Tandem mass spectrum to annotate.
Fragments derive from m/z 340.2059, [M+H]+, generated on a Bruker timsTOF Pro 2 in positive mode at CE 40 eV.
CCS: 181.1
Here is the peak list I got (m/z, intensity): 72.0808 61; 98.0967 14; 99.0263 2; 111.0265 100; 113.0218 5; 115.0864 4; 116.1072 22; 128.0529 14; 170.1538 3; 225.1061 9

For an [M+H]+ ion, the uncharged species has mass 340.2059 - 1.0073 = 339.1986 Da.
How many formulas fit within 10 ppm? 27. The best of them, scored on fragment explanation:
C17H29N3O2S +1.7 ppm, 100%
C14H27F2N3O4 +4.9 ppm, 91%
C13H29N3O7 -5.7 ppm, 87%
C10H26FN9OS +6.2 ppm, 98%
C13H25N9S +9.6 ppm, 87%
Equal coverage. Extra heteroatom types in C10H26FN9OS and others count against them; C17H29N3O2S stands (+1.7 ppm, RDBE 5).
Assigned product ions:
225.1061 C11H17N2OS+, loss of C6H13NO
128.0529 C6H10NS+, loss of C11H20N2O2
116.1072 C6H14NO+, loss of C11H16N2OS
115.0864 C5H11N2O+, loss of C12H19NOS
111.0265 C6H7S+, loss of C11H23N3O2
98.0967 C6H12N+, loss of C11H18N2O2S
72.0808 C4H10N+, loss of C13H20N2O2S
Interpreted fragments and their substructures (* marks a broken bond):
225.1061 *C(C)(C)CNC(=O)NCCc1cccs1
128.0529 *NCCc1cccs1
116.1072 *N1CC(C)OC(C)C1
115.0864 *NC(=O)NCC(*)(C)C
These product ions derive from CC1CN(C(C)(C)CNC(=O)NCCc2cccs2)CC(C)O1, molecular formula C17H29N3O2S.
